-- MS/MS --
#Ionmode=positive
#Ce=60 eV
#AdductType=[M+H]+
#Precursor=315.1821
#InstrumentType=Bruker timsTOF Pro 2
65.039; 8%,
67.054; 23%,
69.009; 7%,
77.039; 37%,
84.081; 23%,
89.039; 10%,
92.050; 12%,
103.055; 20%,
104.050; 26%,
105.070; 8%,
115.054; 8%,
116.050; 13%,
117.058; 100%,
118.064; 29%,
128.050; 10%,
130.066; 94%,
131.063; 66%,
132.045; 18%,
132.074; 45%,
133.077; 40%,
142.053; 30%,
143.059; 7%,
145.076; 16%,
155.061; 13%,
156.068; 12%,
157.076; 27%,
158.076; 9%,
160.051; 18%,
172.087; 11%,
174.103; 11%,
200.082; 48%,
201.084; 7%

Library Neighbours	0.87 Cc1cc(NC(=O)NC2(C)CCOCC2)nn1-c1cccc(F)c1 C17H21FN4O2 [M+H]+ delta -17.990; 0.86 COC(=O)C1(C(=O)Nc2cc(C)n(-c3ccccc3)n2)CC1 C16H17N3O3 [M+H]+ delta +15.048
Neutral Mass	314.1743
Candidate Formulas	C17H22N4O2 (+1.7 ppm), C15H27N2O3P (-3.5 ppm), C10H19FN10O (+6.7 ppm), C14H28F2O3S (+6.7 ppm), C13H28ClFN2O3 (-7.7 ppm); 28 CHNOPSFCl formulas within 10 ppm
Formula	C17H22N4O2
Precursor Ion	C17H23N4O2+
Diagnostic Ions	77.039 = phenyl
Groups	methoxy; urea; benzene ring; pyrazole
Smiles	COC1(CNC(=O)Nc2cc(C)n(-c3ccccc3)n2)CCC1
